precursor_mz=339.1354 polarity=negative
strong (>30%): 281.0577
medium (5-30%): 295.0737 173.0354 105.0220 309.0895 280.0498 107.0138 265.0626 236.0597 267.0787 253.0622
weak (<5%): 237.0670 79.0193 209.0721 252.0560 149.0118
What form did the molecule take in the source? [M-H]-. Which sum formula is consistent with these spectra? C19H20N2O4. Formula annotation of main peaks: 309.0895 C17H13N2O4-; 295.0737 C16H11N2O4-; 281.0577 C15H9N2O4-; 280.0498 C15H8N2O4-; 267.0787 C15H11N2O3-; 265.0626 C15H9N2O3-; 236.0597 C14H8N2O2-; 173.0354 C9H5N2O2-. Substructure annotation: amide; lactam; benzene ring. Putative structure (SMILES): CCOc1ccc(C(=O)Nc2ccc3c(c2)C(=O)NC3)cc1OCC. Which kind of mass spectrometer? Bruker timsTOF Pro 2. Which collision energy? 40 eV. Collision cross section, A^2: 192.9.
